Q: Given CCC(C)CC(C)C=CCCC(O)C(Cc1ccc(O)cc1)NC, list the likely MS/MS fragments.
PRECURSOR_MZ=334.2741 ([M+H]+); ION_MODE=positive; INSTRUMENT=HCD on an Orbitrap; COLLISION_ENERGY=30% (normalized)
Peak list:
> 69.0699(2%)
> 83.0855(3%)
> 95.0856(4%)
> 97.1012(3%)
> 107.0492(100%)
> 109.1012(6%)
> 121.0649(5%)
> 150.0915(6%)
> 173.0963(3%)
> 176.1074(7%)
> 210.2221(8%)
> 316.2638(33%)
> 334.2743(16%)
